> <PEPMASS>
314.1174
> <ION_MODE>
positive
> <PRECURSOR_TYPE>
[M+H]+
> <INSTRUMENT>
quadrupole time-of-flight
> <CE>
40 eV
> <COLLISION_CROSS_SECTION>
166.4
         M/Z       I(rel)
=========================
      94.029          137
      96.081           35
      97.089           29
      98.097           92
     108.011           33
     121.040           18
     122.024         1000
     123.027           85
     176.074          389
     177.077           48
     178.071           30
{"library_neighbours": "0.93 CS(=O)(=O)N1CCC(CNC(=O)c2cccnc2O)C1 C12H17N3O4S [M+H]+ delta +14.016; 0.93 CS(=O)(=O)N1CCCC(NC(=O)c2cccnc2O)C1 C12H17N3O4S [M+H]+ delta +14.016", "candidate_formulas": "C13H19N3O4S (+1.6 ppm), C16H18F3NS (-3.5 ppm), C9H18F2N5O3P (-4.5 ppm); 47 CHNOPSFCl formulas within 10 ppm", "formula": "C13H19N3O4S", "fragments": "176.074 C7H14NO2S+, 122.024 C6H4NO2+, 94.029 C5H4NO+", "smiles": "CS(=O)(=O)N1CCC(CNC(=O)c2cccnc2O)CC1"}
